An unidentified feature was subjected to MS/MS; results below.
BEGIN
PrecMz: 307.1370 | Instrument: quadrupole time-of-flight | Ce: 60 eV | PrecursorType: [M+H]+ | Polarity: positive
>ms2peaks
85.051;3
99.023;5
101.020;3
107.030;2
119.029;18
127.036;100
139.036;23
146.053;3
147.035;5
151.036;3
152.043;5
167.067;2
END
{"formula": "C15H16F2N4O", "smiles": "CCn1cnnc1NC(=O)C1(c2ccc(F)cc2F)CCC1", "name": "1-(2,4-difluorophenyl)-N-(4-ethyl-4H-1,2,4-triazol-3-yl)cyclobutane-1-carboxamide"}
